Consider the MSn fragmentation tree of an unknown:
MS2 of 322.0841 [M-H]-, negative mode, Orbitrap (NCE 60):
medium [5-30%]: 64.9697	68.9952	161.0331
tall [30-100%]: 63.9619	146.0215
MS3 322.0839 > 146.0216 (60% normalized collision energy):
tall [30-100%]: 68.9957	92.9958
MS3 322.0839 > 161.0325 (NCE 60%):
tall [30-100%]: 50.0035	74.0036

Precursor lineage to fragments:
C12H15F3N3O2S- -(C6H12N2O2S)-> C6H3F3N-
1. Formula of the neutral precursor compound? C12H16F3N3O2S
2. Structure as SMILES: CN1CCC(NS(=O)(=O)c2cccnc2C(F)(F)F)CC1
